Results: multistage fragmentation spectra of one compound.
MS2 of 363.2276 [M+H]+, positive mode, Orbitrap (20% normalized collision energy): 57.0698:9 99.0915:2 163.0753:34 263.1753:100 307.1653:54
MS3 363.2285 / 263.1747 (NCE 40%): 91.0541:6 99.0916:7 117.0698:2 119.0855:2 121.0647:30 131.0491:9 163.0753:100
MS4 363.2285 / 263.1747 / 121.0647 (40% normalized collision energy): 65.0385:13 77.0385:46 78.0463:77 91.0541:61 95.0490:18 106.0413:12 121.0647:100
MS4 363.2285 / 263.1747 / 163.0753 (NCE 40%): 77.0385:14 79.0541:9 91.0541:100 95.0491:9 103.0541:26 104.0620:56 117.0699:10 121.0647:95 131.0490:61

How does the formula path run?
C20H31N2O4+, minus C5H8O2 gives C15H23N2O2+, minus C7H14N2O gives C8H9O+
C20H31N2O4+, minus C5H8O2 gives C15H23N2O2+, minus C5H12N2 gives C10H11O2+
{"formula": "C20H30N2O4", "smiles": "COC(=O)Cc1ccc(CN2CCN(C(=O)OC(C)(C)C)C(C)C2)cc1"}
